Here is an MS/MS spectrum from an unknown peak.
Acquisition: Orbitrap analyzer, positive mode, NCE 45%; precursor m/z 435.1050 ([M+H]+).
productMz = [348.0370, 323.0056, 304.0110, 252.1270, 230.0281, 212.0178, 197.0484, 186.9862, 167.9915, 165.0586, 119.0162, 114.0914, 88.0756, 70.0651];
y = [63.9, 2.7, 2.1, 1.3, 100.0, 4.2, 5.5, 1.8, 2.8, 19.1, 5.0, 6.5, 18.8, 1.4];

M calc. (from [M+H]+): 435.1050 - 1.0073 = 434.0977 Da
Mass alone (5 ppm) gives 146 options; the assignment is C17H23FN2O6S2, error -1.0 ppm, RDBE 7.
Assign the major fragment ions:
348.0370 C13H15FNO5S2+, loss of morpholine (C4H9NO)
230.0281 C9H9FNO3S+, loss of C8H15NO3S
212.0178 C9H7FNO2S+, loss of C8H17NO4S
119.0162 C4H7O2S+, loss of C13H17FN2O4S
114.0914 C6H12NO+, loss of C11H12FNO5S2
88.0756 C4H10NO+, loss of C13H14FNO5S2
Fragment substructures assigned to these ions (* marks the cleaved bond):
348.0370 *CCNC(=O)c1cc(S(=O)(=O)C2CCS(=O)(=O)C2)ccc1F
230.0281 *CCNC(=O)c1cc(S(*)(=O)=O)ccc1F
119.0162 *C1CCS(=O)(=O)C1
114.0914 *CCN1CCOCC1
Solution: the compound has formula C17H23FN2O6S2 and SMILES C1C(S(=O)(=O)c2ccc(F)c(C(=O)NCCN3CCOCC3)c2)CCS1(=O)=O.
Is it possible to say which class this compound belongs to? Benzoic acids and derivatives
